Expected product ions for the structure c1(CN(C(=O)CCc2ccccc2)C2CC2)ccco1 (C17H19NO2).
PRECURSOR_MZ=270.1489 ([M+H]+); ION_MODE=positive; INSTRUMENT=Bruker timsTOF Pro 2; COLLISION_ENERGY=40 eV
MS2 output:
|Peak m/z|RelativeIntensity|
|---|---|
|105.070|21|
|91.055|4|
|81.034|100|
|70.065|19|
